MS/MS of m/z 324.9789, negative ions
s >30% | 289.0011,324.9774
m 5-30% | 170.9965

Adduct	[M-H]-
Neutral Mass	325.9861
Formula	C13H8Cl2N2O4
Fragments	289.0011 C13H6ClN2O4-, 170.9965 C6H4ClN2O2-
Class	Anilides
Name	niclosamide
Smiles	O=C(Nc1ccc([N+](=O)[O-])cc1Cl)c1cc(Cl)ccc1O
Instrument	Orbitrap ID-X
Collision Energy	NCE 20%
